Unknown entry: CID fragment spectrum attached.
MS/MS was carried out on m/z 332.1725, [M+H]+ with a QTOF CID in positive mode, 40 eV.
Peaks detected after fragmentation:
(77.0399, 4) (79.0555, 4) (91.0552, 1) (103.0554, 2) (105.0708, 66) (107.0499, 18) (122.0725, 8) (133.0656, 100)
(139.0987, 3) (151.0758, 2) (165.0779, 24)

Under [M+H]+, neutral M equals 332.1725 - 1.0073 = 331.1652 Da.
Even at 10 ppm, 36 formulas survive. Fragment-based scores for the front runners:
C13H22FN5O4 -1.1 ppm, 100%
C16H21N5O3 +2.4 ppm, 100%
C14H26N3O4P -2.6 ppm, 100%
Coverage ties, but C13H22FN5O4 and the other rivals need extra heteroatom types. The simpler C16H21N5O3 is right (+2.4 ppm; RDBE 9).
Fragment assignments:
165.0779 C7H9N4O+, loss of C9H13NO2
133.0656 C9H9O+, loss of C7H13N5O2
122.0725 C6H8N3+, loss of C10H14N2O3
107.0499 C7H7O+, loss of C9H15N5O2
105.0708 C8H9+, loss of C8H13N5O3
79.0555 C6H7+, loss of C10H15N5O3
77.0399 C6H5+, loss of C10H17N5O3; phenyl
Fragment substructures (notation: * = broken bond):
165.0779 *C(=O)NC1CCc2ncnn2C1
133.0656 *CCOc1ccccc1C*
122.0725 *C1CCc2ncnn2C1
79.0555 *c1ccccc1*
The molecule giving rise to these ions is O=C(NCc1ccccc1OCCO)NC1CCc2ncnn2C1 (C16H21N5O3).
